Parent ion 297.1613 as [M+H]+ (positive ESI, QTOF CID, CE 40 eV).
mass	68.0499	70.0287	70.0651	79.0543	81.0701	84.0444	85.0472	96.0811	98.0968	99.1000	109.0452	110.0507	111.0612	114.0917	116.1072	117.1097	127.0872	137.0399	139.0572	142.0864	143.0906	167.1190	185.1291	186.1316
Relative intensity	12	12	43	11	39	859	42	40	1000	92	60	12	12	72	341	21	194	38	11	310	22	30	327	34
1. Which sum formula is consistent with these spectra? C15H21FN2O3
2. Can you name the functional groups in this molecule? urea, benzene ring, morpholine, aryl fluoride
3. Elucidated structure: CC1CN(C(=O)NCCOc2ccc(F)cc2)CC(C)O1
4. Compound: N-[2-(4-fluorophenoxy)ethyl]-2,6-dimethylmorpholine-4-carboxamide
